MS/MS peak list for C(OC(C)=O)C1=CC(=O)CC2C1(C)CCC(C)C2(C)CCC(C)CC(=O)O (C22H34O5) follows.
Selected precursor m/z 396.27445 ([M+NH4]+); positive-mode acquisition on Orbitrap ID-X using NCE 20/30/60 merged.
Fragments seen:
mz,intensity
55.05409,10
69.06956,10
81.06957,15
93.06959,12
95.08523,15
105.06955,14
107.08523,16
119.08539,14
121.06454,14
135.08016,9
145.10097,8
175.11190,9
203.14300,9
255.21096,10
259.20551,10
283.20597,22
301.21662,90
319.22729,23
361.23756,38
379.24839,100
